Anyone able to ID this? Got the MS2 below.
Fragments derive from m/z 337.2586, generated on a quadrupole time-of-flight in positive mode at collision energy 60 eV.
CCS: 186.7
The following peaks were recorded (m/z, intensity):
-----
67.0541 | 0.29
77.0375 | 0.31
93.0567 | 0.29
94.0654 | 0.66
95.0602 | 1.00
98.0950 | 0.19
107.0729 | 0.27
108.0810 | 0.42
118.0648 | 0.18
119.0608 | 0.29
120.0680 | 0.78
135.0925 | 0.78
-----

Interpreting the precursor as [M+H]+ gives M = 337.2586 - 1.0073, i.e. 336.2513 Da.
Elemental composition C18H32N4O2 (-3.6 ppm, RDBE 5), picked from 13 formulas within 10 ppm.
Interpreting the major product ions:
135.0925 C8H11N2+, loss of C10H22N2O2
120.0680 C7H8N2+, loss of C11H25N2O2
119.0608 C7H7N2+, loss of C11H26N2O2
108.0810 C7H10N+, loss of C11H23N3O2
95.0602 C5H7N2+, loss of C13H26N2O2
94.0654 C6H8N+, loss of C12H25N3O2
77.0375 C6H5+, loss of C12H28N4O2
Portions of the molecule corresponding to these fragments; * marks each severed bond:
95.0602 *C(*)c1cnn(C)c1
What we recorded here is [2-(2,2-dimethylmorpholin-4-yl)ethyl]({[(2R,3S)-2-(1-methyl-1H-pyrazol-4-yl)oxan-3-yl]methyl})amine, with formula C18H32N4O2 and SMILES Cn1cc(C2OCCCC2CNCCN2CCOC(C)(C)C2)cn1.
